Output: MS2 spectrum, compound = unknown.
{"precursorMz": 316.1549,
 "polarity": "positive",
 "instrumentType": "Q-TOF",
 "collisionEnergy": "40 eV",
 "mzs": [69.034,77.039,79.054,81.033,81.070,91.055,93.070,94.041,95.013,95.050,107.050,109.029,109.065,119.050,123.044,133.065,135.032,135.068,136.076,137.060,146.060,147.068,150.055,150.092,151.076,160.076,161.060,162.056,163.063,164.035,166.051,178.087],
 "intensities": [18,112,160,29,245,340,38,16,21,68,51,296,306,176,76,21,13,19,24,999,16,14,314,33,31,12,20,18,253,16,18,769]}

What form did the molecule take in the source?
[M+H]+
Formula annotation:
C18H21NO4
Give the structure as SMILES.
COc1ccc2c(c1)N(C(=O)c1occc1C(C)C)CC(C)O2
